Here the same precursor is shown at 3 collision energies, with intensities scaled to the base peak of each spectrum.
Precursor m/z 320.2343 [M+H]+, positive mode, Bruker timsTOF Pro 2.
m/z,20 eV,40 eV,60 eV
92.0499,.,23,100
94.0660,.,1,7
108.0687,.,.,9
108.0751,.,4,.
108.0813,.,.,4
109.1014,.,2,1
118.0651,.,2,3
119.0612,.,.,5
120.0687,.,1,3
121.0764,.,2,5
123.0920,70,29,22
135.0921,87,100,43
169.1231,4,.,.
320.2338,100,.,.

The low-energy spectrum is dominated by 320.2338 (C18H30N3O2+), the high-energy spectrum by 92.0499 (C6H6N+).
{"fragments": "135.0921 C8H11N2+; 123.0920 C7H11N2+; 92.0499 C6H6N+", "formula": "C18H29N3O2", "smiles": "CC(C)C1CC(CC(=O)NCc2cccnc2N(C)C)CCO1", "name": "N-{[2-(dimethylamino)pyridin-3-yl]methyl}-2-[2-(propan-2-yl)oxan-4-yl]acetamide"}
